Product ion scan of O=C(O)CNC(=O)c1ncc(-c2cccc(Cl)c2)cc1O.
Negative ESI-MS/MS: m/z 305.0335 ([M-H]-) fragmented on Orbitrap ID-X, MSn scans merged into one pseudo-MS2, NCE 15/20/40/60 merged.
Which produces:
(261.0424,1000) (204.0215,515) (168.0453,104) (305.0321,70)
